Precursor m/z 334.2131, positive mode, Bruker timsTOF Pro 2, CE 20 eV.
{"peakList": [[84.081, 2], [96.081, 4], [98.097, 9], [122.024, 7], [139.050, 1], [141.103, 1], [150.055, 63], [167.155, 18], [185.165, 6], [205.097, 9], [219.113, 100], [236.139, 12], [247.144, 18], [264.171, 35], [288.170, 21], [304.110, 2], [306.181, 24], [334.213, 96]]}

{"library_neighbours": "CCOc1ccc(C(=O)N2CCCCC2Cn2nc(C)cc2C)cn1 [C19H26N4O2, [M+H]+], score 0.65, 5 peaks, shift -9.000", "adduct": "[M+H]+", "candidate_formulas": "C18H27N3O3 (+1.7 ppm), C13H27F4N3O2 (+5.7 ppm), C13H25F2N7O (-9.1 ppm); 18 CHNOPSFCl formulas within 10 ppm", "formula": "C18H27N3O3", "smiles": "CCOc1ncccc1C(=O)N1CCCC(CNC(=O)C(C)C)C1"}
